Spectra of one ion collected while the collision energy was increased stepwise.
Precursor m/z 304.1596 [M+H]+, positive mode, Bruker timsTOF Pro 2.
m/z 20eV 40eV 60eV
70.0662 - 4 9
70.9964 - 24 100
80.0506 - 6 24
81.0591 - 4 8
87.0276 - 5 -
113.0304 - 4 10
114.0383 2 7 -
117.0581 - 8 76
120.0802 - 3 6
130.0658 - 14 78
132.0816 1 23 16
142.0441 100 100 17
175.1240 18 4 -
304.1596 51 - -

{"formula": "C15H21N5S", "smiles": "CN(Cc1csnn1)CC1CCN(C)C1c1cccnc1"}
